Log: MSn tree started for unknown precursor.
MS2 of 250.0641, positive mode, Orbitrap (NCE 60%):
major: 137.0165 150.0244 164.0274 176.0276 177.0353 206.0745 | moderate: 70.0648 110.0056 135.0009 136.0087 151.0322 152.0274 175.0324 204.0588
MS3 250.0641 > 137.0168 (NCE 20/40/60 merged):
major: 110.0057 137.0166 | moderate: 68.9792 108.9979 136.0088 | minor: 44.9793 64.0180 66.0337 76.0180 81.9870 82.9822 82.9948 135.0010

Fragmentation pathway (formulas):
C11H12N3O2S+ -(C5H7NO2)-> C6H5N2S+
- Which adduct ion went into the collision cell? [M+H]+
- Give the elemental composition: C11H11N3O2S
- Annotation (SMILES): O=C(O)C1CCCN1c1ncnc2sccc12
